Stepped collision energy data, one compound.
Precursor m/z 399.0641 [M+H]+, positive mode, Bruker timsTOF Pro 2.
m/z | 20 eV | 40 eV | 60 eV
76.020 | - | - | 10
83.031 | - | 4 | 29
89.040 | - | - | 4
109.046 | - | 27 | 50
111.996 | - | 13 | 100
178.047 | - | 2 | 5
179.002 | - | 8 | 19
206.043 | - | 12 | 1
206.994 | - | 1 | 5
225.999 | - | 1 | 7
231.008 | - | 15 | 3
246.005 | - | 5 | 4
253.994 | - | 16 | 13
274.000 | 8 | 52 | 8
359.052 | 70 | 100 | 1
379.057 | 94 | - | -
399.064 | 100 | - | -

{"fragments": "379.057 C17H11ClF3N4O+; 359.052 C17H10ClF2N4O+; 274.000 C10H4ClF3N3O+; 253.994 C10H3ClF2N3O+", "formula": "C17H11ClF4N4O", "smiles": "FC(F)(F)c1c(C(=O)Nc2cc(C)cc(F)c2)cnn1-c1ncccc1Cl", "name": "1-(3-chloropyridin-2-yl)-N-(3-fluoro-5-methylphenyl)-5-(trifluoromethyl)-1H-pyrazole-4-carboxamide"}
